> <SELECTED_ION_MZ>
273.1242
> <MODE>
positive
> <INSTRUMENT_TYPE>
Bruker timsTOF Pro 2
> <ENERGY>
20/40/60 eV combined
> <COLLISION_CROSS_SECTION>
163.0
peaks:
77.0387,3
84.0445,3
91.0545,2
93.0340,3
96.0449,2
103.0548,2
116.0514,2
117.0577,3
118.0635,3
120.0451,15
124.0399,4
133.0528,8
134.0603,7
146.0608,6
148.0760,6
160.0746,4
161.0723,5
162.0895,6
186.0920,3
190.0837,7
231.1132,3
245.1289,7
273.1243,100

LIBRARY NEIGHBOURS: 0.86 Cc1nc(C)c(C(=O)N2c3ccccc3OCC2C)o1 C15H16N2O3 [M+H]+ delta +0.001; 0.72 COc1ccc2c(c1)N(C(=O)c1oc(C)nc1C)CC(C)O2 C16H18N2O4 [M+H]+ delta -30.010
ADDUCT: [M+H]+
FORMULA: C15H16N2O3
NEUTRAL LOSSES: CO (carbon monoxide) to 245.1289
SMILES: Cc1nc(C)c(C(=O)N2CC(C)Oc3ccccc32)o1
